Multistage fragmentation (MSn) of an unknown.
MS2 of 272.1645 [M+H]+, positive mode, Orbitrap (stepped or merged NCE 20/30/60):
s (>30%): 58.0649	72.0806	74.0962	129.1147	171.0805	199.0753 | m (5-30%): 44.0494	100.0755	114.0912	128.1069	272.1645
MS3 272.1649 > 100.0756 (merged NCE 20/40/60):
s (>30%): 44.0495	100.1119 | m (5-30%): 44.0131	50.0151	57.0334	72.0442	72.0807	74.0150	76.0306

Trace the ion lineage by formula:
C17H22NO2+ -(C12H12O)-> C5H10NO+
Formula	C17H21NO2
Smiles	CCN(CC)C(=O)C(C)Oc1cccc2ccccc12
Name	Napropamide
